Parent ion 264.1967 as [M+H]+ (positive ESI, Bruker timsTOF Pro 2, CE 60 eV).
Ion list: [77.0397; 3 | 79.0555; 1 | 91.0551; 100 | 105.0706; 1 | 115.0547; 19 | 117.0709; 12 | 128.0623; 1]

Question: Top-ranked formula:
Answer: C16H25NO2
Question: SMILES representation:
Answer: c1cccc(CC(O)CNC2CC(OC(C)C)C2)c1
Question: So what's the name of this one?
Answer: (2R)-1-phenyl-3-{[3-(propan-2-yloxy)cyclobutyl]amino}propan-2-ol
